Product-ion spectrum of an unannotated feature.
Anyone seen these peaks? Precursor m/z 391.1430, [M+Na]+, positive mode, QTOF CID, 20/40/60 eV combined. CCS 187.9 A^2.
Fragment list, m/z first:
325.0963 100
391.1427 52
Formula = C21H21FN2O3
Smiles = O=C1C2C3C=CC(C3)C2C(=O)N1CC(=O)N(Cc1ccc(F)cc1)C1CC1
Name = N-cyclopropyl-2-{3,5-dioxo-4-azatricyclo[5.2.1.0,2,6]dec-8-en-4-yl}-N-[(4-fluorophenyl)methyl]acetamide
